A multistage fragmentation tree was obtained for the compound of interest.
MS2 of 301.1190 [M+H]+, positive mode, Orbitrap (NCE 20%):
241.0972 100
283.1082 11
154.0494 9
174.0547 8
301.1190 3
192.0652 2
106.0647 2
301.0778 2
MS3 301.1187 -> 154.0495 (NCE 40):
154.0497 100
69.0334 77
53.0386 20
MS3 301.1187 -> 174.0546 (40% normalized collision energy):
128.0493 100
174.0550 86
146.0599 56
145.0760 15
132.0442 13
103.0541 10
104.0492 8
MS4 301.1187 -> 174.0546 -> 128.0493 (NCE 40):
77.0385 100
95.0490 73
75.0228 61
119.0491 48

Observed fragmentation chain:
C16H17N2O4+ -(C6H9NO2)-> C10H8NO2+ -(CH2O2)-> C9H6N+
Which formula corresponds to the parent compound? C16H16N2O4
Propose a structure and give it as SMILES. O=C(O)CCc1ccc(NC(=O)c2cc(C3CC3)on2)cc1
